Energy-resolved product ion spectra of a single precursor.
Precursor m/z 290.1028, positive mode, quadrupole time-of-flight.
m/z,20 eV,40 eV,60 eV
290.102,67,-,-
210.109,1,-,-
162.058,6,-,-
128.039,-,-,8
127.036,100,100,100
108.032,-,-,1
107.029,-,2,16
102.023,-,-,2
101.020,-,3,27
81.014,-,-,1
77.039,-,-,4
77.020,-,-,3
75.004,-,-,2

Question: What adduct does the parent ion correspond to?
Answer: [M+H]+
Question: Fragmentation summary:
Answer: 127.036 C7H5F2+; 107.029 C7H4F+
Question: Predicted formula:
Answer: C13H17F2NO2S
Question: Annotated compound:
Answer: 3-{[(2,3-difluorophenyl)methyl](ethyl)amino}-1lambda6-thiolane-1,1-dione
Question: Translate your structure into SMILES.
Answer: CCN(Cc1cccc(F)c1F)C1CCS(=O)(=O)C1
